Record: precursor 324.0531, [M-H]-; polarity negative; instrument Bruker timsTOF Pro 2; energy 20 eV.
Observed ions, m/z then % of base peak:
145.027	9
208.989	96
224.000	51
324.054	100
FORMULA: C12H14F3NO4S
GROUPS: carboxylic acid; sulfonamide; benzene ring; trifluoromethyl
SMILES: CC(C)C(NS(=O)(=O)c1cccc(C(F)(F)F)c1)C(=O)O
